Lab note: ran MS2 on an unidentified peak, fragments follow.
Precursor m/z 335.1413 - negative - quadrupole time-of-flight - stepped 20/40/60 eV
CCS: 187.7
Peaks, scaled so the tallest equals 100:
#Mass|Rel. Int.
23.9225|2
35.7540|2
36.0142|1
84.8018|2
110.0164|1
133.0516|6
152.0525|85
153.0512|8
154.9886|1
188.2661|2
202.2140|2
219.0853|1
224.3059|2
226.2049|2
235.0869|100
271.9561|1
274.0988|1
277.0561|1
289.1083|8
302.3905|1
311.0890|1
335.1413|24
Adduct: [M-H]-
Formula: C17H21FN2O4
Smiles: CCOC(=O)CCN(C(=O)c1cc(NC(C)=O)ccc1F)C1CC1
Name: ethyl 3-[N-cyclopropyl-1-(5-acetamido-2-fluorophenyl)formamido]propanoate
